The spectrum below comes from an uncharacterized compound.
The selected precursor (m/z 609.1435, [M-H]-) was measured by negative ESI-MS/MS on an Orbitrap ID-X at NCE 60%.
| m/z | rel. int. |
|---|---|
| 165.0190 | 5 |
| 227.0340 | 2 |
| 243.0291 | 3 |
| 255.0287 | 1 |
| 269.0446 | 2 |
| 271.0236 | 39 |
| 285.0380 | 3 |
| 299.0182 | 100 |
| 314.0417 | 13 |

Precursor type [M-H]-; M(neutral) = 609.1435 + 1.0073 = 610.1508 Da.
For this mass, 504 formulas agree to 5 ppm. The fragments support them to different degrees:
C23H26N6O14 +0.1 ppm, 100%
C34H27ClN2O7 +0.2 ppm, 100%
C31H30O11S -0.2 ppm, 100%
C29H32F2O8S2 +0.2 ppm, 100%
C27H30O16 -4.3 ppm, 100%
Fragment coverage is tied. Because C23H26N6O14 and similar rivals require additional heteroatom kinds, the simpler C27H30O16 is chosen (-4.3 ppm; RDBE 13).
Assign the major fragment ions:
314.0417 C16H10O7-, loss of C11H19O9
299.0182 C15H7O7-, loss of C12H22O9
285.0380 C15H9O6-, loss of C12H20O10
271.0236 C14H7O6-, loss of C13H22O10
Here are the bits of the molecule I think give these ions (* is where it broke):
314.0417 *Oc1c(-c2ccc(O)c(O)c2)oc2cc(OC)cc(O)c2c1=O
299.0182 *Oc1cc(O)c2c(=O)c(O*)c(-c3ccc(O)c(O)c3)oc2c1
The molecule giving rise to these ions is COc1cc(O)c2c(=O)c(OC3OC(CO)C(O)C(O)C3OC3OCC(O)C(O)C3O)c(-c3ccc(O)c(O)c3)oc2c1 (C27H30O16).
